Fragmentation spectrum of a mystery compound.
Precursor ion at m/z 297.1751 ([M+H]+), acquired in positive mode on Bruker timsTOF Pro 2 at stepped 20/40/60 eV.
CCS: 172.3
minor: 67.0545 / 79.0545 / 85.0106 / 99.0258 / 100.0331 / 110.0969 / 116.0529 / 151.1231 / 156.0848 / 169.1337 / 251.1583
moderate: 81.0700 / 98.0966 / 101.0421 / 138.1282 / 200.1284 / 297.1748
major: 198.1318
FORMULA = C14H24N4OS
GROUPS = alcohol; secondary amine; thioether
SMILES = OCc1cn(C2CCCCC2NC2CCSCC2)nn1
